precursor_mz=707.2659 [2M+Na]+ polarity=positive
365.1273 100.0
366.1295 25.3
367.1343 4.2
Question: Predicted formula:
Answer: C19H19FN2O3
Question: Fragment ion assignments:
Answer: 365.1273 C19H19FN2NaO3+
Question: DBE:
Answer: 11
Question: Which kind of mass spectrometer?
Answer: Bruker timsTOF Pro 2
Question: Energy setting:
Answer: 20 eV
Question: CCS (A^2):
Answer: 269.8
